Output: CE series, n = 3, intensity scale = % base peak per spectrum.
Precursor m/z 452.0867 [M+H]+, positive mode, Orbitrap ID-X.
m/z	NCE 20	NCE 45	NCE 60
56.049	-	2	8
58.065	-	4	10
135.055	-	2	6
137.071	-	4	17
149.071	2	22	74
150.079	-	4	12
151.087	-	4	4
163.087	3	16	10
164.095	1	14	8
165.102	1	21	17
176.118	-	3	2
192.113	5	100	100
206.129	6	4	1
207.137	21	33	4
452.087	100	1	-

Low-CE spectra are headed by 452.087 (C20H23ClN3O3S2+); high-CE spectra are headed by 192.113 (C10H14N3O+).
{"fragments": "192.113 C10H14N3O+, 165.102 C9H13N2O+, 163.087 C9H11N2O+, 149.071 C8H9N2O+, 137.071 C7H9N2O+, 58.065 C3H8N+", "formula": "C20H22ClN3O3S2", "smiles": "COc1ccc(NS(=O)(=O)c2sc3ccc(Cl)cc3c2C)cc1N1CCNCC1"}
